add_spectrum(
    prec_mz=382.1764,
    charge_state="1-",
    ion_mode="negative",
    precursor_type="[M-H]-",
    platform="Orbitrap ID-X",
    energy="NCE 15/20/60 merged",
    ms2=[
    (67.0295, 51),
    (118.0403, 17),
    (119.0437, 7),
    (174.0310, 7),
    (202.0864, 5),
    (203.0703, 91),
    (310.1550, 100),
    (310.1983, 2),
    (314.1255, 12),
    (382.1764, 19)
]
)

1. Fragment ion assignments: 310.1550 C18H20N3O2-, 203.0703 C12H11O3-, 202.0864 C12H12NO2-, 67.0295 C3H3N2-
2. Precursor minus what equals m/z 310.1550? C3H4O2
3. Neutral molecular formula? C21H25N3O4
4. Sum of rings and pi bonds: 11
5. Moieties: amide, benzene ring, imidazole
6. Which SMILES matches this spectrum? CCCc1cc(=O)oc2cc(OC(C)C(=O)NCCCn3ccnc3)ccc12
